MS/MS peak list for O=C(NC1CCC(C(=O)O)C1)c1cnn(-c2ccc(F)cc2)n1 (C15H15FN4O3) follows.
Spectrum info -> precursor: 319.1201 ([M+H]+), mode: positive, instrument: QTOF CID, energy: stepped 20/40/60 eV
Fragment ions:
# SMALL PEAKS, ≤ 5 %
319.123
# MID-SIZE PEAKS, 5–30 %
67.055; 83.030; 134.040; 135.036; 207.069
# BIG PEAKS, > 30 %
190.041; 273.114
Ion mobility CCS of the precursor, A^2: 180.0
